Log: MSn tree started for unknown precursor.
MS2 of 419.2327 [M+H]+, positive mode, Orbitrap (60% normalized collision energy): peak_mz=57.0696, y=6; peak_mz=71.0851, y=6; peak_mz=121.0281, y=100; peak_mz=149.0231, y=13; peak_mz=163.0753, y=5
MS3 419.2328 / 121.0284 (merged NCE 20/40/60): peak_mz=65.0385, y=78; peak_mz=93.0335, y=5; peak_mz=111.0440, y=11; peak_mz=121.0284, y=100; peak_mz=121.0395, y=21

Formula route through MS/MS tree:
C26H31N2O3+, minus C19H26N2O gives C7H5O2+
Give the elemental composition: C26H30N2O3
Output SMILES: C(NC(=O)c1ccc(OC(C)C)cc1)C(c1cccc2ccccc12)N1CCOCC1
